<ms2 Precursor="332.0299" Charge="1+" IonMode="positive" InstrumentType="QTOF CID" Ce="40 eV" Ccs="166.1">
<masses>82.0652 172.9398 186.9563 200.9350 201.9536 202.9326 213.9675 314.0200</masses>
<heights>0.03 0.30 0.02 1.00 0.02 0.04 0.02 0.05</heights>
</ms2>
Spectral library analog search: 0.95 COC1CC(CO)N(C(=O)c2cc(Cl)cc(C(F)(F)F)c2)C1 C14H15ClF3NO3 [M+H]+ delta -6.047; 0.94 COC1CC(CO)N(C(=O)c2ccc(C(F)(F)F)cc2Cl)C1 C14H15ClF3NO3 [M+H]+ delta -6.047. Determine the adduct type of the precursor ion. [M+H]+. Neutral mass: 331.0219. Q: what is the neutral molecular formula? C13H15BrFNO3. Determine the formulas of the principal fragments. 314.0200 C13H14BrFNO2+; 200.9350 C7H3BrFO+; 172.9398 C6H3BrF+; 82.0652 C5H8N+. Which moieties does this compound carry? amide, alcohol, methoxy, benzene ring, pyrrolidine, aryl fluoride, aryl bromide. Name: [(2S,4S)-1-(3-bromo-5-fluorobenzoyl)-4-methoxypyrrolidin-2-yl]methanol. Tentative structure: COC1CC(CO)N(C(=O)c2cc(F)cc(Br)c2)C1.
